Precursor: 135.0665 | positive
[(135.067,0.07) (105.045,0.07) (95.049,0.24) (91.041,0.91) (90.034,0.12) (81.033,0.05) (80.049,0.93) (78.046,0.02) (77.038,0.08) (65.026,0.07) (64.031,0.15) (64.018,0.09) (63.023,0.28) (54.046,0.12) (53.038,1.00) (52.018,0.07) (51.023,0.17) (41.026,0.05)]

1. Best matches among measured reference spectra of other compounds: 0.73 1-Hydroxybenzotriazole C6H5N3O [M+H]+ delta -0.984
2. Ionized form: [M+H]+
3. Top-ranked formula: C6H6N4
4. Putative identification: 1-aminobenzotriazole
5. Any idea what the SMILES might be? Nn1nnc2ccccc21
6. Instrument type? Orbitrap ID-X
7. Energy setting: NCE 60
